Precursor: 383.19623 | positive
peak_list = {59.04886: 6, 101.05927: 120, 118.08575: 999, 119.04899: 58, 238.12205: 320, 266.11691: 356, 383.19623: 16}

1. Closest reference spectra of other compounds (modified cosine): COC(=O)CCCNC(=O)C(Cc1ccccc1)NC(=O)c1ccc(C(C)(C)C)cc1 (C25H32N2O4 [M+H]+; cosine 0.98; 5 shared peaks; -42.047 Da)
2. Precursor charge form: [M+H]+
3. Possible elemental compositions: C20H28F2N2OS (-0.2 ppm), C22H26N2O4 (-0.8 ppm), C16H27N6O3P (+1.9 ppm); 35 CHNOPSFCl formulas within 5 ppm
4. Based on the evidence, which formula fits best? C22H26N2O4
5. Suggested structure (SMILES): COC(=O)CCCNC(=O)C(Cc1ccccc1)NC(=O)c1ccc(C)cc1
6. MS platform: Orbitrap ID-X
7. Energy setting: NCE 15%
